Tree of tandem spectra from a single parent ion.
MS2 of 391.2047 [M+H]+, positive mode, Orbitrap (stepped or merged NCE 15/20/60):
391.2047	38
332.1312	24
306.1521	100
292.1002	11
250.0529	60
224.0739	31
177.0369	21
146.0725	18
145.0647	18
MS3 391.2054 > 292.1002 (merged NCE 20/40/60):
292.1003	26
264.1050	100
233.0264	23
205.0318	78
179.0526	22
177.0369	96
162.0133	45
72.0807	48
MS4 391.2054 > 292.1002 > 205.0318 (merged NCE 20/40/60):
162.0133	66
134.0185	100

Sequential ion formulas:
C21H31N2O3S+ -(C6H13N)-> C15H18NO3S+ -(C4H9NO)-> C11H9O2S+
FORMULA: C21H30N2O3S
SMILES: COc1ccccc1C1C(C(=O)NC(C)C)SCC(=O)N1C1CCCCC1
